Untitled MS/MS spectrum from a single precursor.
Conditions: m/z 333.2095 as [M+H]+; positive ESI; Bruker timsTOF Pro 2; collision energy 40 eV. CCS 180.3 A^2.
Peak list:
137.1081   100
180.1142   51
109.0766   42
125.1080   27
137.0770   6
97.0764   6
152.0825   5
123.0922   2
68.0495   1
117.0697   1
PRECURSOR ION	C18H26FN4O+
FRAGMENTS	180.1142 C9H14N3O+, 137.0770 C9H10F+, 125.1080 C7H13N2+
FORMULA	C18H25FN4O
GROUPS	urea, benzene ring, pyrazole, aryl fluoride
SMILES	CCn1nc(C)c(CNC(=O)NC(C)c2ccc(F)c(C)c2)c1C
NAME	3-[(1-ethyl-3,5-dimethyl-1H-pyrazol-4-yl)methyl]-1-[(1R)-1-(4-fluoro-3-methylphenyl)ethyl]urea
